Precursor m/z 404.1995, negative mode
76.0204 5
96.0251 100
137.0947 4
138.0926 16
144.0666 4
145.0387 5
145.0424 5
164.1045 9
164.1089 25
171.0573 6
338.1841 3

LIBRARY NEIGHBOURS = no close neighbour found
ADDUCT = [M+HCOO]-
FORMULA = C20H26FN3O2
FRAGMENTS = 338.1841 C20H24N3O2-; 138.0926 C8H12NO-; 96.0251 C5H3FN-
RDBE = 9
SMILES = CC1CC(NC(=O)C23CCCCC2C3)CCN1C(=O)c1ccncc1F
INSTRUMENT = Bruker timsTOF Pro 2
COLLISION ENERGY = 60 eV
CCS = 200.0
